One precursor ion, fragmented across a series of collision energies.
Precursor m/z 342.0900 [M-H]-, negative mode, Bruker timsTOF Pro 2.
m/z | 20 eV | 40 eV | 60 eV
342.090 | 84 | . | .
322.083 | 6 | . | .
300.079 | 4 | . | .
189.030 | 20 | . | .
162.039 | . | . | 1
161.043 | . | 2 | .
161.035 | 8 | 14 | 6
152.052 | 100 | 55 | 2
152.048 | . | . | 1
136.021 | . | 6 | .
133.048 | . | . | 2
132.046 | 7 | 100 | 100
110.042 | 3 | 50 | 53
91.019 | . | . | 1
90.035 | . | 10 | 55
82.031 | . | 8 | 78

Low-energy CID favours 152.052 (C8H7FNO-), whereas high-energy CID favours 132.046 (C8H6NO-).
{"fragments": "189.030 C9H5N2O3-, 161.035 C8H5N2O2-, 152.052 C8H7FNO-, 132.046 C8H6NO-, 110.042 C6H5FN-, 90.035 C6H4N-", "formula": "C17H14FN3O4", "smiles": "CC(=O)Nc1ccc(F)c(C(=O)Nc2ccc3c(c2)oc(=O)n3C)c1", "name": "5-acetamido-2-fluoro-N-(3-methyl-2-oxo-2,3-dihydro-1,3-benzoxazol-6-yl)benzamide"}
